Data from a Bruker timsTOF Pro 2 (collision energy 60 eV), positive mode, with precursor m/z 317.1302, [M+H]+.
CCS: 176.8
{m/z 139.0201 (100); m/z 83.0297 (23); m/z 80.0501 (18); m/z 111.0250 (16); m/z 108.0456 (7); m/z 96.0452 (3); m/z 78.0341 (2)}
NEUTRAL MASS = 316.1223
FORMULA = C17H17FN2O3
PRECURSOR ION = C17H18FN2O3+
SMILES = Fc1cc(O)ccc1C(=O)NCc1ccnc(OCC2CC2)c1
